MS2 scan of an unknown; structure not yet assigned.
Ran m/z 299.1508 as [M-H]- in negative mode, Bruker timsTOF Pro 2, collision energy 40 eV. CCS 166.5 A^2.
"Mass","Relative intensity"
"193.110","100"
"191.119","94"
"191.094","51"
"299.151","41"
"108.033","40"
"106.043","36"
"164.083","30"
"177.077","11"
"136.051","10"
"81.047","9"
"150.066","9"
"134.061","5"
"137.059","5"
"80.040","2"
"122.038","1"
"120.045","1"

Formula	C16H20N4O2
Name	3-{[4-(5-methyl-1H-pyrazole-4-carbonyl)piperazin-1-yl]methyl}phenol
Smiles	Cc1[nH]ncc1C(=O)N1CCN(Cc2cccc(O)c2)CC1
